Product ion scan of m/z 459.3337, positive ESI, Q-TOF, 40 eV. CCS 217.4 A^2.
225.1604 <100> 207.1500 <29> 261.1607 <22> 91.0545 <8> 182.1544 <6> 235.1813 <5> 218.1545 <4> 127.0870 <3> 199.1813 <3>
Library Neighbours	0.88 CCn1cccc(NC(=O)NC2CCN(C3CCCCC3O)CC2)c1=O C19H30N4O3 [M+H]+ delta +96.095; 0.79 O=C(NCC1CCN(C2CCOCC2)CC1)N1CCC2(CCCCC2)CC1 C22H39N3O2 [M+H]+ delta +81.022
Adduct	[M+H]+
Formula	C26H42N4O3
Fragments	261.1607 C15H21N2O2+; 225.1604 C12H21N2O2+; 207.1500 C12H19N2O+
Diagnostic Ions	91.0545 = benzyl/tropylium
Name	1-[1-(4-benzylmorpholin-2-yl)propyl]-3-[1-(2-hydroxycyclohexyl)piperidin-4-yl]urea
Smiles	CCC(NC(=O)NC1CCN(C2CCCCC2O)CC1)C1CN(Cc2ccccc2)CCO1
